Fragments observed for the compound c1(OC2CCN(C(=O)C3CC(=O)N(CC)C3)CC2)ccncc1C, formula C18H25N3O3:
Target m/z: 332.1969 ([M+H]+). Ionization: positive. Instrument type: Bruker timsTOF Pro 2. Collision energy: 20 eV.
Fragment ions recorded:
30-100%: [110.0606 [C6H8NO+], 223.1447 [C12H19N2O2+], 332.1979 [C18H26N3O3+]]
5-30%: [249.1241 [C13H17N2O3+]]
0-5%: [166.0869 [C9H12NO2+]]
CCS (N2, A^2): 172.4
